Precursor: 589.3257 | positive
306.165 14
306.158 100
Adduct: [2M+Na]+
Monoisotopic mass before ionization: 283.1685
Molecular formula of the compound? C17H21N3O
Which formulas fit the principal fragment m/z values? 306.158 C17H21N3NaO+
Instrument: Bruker timsTOF Pro 2
Which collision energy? 40 eV
Collision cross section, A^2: 235.6
